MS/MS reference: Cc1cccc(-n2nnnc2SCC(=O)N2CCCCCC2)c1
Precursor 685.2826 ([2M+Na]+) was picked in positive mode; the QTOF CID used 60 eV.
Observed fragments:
| m/z | Abundance |
| ---: | ---: |
| 120.079 | 999 |
| 149.082 | 60 |
| 162.090 | 438 |
| 187.054 | 35 |
| 195.069 | 489 |
